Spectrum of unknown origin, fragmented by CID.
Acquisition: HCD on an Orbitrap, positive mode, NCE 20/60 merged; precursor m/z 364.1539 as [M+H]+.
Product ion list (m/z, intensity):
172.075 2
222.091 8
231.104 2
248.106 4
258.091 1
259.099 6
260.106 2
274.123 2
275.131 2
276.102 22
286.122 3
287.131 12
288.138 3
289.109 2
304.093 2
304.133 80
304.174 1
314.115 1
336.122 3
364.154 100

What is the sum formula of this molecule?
C22H21NO4
Q: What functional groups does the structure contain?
ester, alcohol, methoxy, benzene ring, pyridine
Annotation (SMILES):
COC(=O)C(O)c1c(C)nc2ccccc2c1-c1ccc2c(c1)CCCO2
